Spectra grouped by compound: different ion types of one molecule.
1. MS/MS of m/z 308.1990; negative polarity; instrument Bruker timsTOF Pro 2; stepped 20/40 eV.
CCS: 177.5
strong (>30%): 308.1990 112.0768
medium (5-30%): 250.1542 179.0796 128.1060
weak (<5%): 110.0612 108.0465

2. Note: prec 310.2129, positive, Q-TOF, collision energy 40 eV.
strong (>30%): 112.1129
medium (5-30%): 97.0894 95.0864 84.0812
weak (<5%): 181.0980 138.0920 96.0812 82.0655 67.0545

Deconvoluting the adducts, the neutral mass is 309.2063 from 308.1990 as [M-H]-; 309.2056 from 310.2129 as [M+H]+.
Suggest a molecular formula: C16H27N3O3
Base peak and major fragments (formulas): from the [M-H]- precursor, 250.1542 C13H20N3O2-, 112.0768 C6H10NO-
Compound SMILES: Cc1noc(C)c1CCCNC(=O)N1CCCC1C(C)(C)O
